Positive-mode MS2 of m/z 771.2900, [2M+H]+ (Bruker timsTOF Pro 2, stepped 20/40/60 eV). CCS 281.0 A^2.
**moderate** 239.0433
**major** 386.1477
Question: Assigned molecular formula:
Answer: C21H18F3N3O
Question: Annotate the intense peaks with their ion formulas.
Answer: 386.1477 C21H19F3N3O+
